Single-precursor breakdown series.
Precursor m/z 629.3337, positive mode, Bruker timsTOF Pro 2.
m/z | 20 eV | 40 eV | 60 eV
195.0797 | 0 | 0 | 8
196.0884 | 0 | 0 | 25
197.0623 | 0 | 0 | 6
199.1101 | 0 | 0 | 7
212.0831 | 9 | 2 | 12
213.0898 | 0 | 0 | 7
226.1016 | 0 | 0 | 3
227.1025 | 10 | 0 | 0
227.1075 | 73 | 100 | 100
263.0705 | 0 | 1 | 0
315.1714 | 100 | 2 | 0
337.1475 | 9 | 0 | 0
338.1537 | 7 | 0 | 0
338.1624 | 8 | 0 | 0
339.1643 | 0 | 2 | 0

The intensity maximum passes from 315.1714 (C18H23N2O3+) at low energy to 227.1075 (C15H15O2+) at high energy.
{"adduct": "[2M+H]+", "fragments": "315.1714 C18H23N2O3+; 227.1075 C15H15O2+", "formula": "C18H22N2O3", "smiles": "CNCC(=O)NC(c1cccc(OC)c1)c1cccc(OC)c1"}
